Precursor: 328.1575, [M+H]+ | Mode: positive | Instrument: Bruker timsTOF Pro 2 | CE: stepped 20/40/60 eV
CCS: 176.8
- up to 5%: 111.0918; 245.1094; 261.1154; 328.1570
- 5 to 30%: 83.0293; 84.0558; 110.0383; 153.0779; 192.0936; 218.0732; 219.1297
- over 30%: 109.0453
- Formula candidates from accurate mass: C17H18FN5O (+2.1 ppm), C14H22FN5OS (-8.2 ppm), C19H21NO4 (+9.7 ppm); 35 CHNOPSFCl formulas within 10 ppm
- Neutral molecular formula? C17H18FN5O
- The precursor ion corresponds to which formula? C17H19FN5O+
- Which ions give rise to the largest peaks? 218.0732 C11H9FN3O+; 153.0779 C6H9N4O+; 109.0453 C7H6F+
- Any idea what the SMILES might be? n1(Cc2ccc(F)cc2)nccc1NC(=O)NCCn1cccc1
